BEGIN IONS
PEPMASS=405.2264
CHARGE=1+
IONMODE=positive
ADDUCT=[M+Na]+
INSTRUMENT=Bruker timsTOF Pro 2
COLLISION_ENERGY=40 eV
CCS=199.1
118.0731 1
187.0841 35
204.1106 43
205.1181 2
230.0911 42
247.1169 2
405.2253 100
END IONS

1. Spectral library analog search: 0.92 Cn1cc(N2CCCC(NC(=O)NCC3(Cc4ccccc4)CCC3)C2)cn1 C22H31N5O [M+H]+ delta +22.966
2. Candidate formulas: C22H30N4O2 (+0.8 ppm), C14H35ClN8S (-5.8 ppm), C19H40ClO3P (-8.3 ppm); 42 CHNOPSFCl formulas within 10 ppm
3. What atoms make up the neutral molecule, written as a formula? C22H30N4O2
4. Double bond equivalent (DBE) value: 10
5. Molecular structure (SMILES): CCc1n[nH]c(=O)c(CNC(=O)NC2c3ccccc3CCCC2C)c1CC
